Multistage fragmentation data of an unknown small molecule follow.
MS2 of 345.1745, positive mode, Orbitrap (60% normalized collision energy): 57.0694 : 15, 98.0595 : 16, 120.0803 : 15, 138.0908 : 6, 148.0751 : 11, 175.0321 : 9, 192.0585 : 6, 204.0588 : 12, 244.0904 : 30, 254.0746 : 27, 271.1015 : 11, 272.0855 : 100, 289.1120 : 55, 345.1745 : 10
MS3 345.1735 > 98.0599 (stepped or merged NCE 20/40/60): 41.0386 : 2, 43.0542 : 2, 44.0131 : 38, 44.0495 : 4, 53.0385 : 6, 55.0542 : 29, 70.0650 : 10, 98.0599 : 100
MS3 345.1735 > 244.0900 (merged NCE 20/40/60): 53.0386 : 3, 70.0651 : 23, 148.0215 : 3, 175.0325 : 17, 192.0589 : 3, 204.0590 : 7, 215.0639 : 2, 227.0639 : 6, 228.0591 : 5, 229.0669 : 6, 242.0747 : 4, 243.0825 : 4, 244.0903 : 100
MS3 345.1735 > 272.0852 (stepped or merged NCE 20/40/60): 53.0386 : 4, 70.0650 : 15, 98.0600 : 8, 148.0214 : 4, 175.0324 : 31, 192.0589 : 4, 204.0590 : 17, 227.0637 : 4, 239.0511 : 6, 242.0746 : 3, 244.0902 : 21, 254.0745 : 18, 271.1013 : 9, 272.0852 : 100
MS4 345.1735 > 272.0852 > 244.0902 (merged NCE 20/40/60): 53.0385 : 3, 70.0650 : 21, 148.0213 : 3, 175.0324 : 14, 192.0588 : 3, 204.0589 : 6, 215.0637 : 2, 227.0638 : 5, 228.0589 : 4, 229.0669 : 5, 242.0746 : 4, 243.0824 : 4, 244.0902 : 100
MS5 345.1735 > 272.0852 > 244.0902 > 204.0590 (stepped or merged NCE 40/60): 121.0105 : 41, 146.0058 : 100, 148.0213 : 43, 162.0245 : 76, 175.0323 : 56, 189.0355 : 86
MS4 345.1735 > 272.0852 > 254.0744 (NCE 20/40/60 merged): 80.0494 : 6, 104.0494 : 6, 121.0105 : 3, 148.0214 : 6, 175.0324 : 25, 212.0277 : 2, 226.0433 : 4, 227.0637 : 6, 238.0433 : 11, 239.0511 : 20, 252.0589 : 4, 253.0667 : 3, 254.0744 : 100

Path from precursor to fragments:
C18H25N4OS+ -(C13H17N3S)-> C5H8NO+
C18H25N4OS+ -(C5H11NO)-> C13H14N3S+
C18H25N4OS+ -(C4H11N)-> C14H14N3OS+ -(CO)-> C13H14N3S+ -(C3H4)-> C10H10N3S+
C18H25N4OS+ -(C4H11N)-> C14H14N3OS+ -(H2O)-> C14H12N3S+
1. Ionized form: [M+H]+
2. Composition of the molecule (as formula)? C18H24N4OS
3. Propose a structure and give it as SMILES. CC(C)(C)NC(=O)C1CCN(c2ncnc3sc4c(c23)CCC4)C1
